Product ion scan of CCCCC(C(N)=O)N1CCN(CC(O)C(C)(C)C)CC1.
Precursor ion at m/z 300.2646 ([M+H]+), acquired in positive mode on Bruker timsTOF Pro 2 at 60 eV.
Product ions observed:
Strong [>30%]: 97.076 [C5H9N2+]
Medium [5-30%]: 70.065 [C4H8N+] / 123.092 [C7H11N2+] / 99.091 [C5H11N2+] / 111.092 [C6H11N2+] / 124.100 [C7H12N2+] / 154.146 [C9H18N2+] / 83.061 [C4H7N2+] / 86.060 [C4H8NO+] / 82.065 [C5H8N+] / 112.112 [C7H14N+] / 68.050 [C4H6N+] / 84.068 [C4H8N2+] / 126.127 [C8H16N+] / 167.155 [C10H19N2+]
Weak [<5%]: 153.138 [C9H17N2+] / 100.076 [C5H10NO+] / 84.081 [C5H10N+] / 83.085 [C6H11+] / 138.115 [C8H14N2+]
